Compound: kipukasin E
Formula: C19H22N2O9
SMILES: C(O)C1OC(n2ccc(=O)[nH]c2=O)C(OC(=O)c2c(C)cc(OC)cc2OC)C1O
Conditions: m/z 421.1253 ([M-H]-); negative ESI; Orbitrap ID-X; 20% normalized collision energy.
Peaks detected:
[195.0660,100]
[151.0767,18]
